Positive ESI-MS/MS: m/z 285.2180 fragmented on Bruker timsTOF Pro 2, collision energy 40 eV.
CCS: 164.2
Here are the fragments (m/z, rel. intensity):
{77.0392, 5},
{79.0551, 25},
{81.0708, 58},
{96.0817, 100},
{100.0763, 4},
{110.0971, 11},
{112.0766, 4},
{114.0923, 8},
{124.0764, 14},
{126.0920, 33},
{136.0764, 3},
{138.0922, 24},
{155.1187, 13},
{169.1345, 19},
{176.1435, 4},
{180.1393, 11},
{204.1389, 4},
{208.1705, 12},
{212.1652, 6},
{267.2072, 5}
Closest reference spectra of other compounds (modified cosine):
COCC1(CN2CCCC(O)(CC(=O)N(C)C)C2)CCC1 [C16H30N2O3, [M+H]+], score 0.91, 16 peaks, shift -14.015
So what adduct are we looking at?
[M+H]+
Neutral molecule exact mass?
284.2100
Neutral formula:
C15H28N2O3
Loss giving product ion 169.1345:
C6H12O2
How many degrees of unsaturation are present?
3
SMILES:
CNC(=O)CC1(O)CCCN(CC2(COC)CCC2)C1
